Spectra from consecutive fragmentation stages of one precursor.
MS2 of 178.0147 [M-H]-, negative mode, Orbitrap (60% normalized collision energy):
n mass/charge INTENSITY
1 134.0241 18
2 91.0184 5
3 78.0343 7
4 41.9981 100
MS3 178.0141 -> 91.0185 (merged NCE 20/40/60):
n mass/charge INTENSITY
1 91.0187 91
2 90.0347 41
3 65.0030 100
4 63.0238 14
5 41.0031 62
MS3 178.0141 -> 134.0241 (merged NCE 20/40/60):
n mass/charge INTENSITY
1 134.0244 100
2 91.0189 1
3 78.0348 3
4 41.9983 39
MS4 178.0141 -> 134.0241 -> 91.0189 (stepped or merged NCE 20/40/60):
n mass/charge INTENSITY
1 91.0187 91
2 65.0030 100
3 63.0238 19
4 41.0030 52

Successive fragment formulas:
C8H4NO4- -(CO2)-> C7H4NO2- -(CHNO)-> C6H3O-
Which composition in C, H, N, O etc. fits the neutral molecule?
C8H5NO4
Structure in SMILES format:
O=C(O)c1cccc2[nH]c(=O)oc12
